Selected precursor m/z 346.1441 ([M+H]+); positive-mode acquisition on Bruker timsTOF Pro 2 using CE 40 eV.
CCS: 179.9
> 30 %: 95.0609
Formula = C17H20ClN5O
Fragments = 95.0609 C5H7N2+
Rdbe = 10
Groups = tertiary amine, benzene ring, pyrazole, aryl chloride
Smiles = c1(Cl)ccccc1-c1nnc(CN(CCC)Cc2ccnn2C)o1
